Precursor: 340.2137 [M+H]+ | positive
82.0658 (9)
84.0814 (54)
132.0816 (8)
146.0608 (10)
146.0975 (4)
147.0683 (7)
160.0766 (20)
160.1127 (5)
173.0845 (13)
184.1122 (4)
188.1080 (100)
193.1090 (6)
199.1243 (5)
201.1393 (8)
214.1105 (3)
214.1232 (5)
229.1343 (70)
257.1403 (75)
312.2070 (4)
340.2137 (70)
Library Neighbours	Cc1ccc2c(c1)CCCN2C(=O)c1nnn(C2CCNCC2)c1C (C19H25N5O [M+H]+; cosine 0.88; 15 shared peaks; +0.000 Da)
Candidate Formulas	C11H27ClFN9 (+0.7 ppm), C19H25N5O (+1.5 ppm), C18H30ClN3O (-3.9 ppm), C16H31F2NO2S (+6.1 ppm), C15H31ClFN3O2 (-7.3 ppm); 22 CHNOPSFCl formulas within 10 ppm
Formula	C19H25N5O
Precursor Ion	C19H26N5O+
Diagnostic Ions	84.0814 = tetrahydropyridinium (piperidine type)
Name	7-methyl-1-[5-methyl-1-(piperidin-4-yl)-1H-1,2,3-triazole-4-carbonyl]-1,2,3,4-tetrahydroquinoline
Smiles	Cc1ccc2c(c1)N(C(=O)c1nnn(C3CCNCC3)c1C)CCC2
Instrument	Bruker timsTOF Pro 2
Collision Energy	20/40/60 eV combined
Ccs	183.6
